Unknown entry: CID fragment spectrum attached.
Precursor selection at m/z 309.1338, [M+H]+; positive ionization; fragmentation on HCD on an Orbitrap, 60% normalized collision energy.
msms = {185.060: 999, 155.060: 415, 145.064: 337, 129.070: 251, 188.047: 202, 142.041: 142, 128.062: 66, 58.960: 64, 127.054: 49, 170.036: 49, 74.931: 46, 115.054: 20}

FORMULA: C17H16N4O2
SMILES: COc1cc2ccccc2cc1C(=O)N1CC(n2nccn2)C1
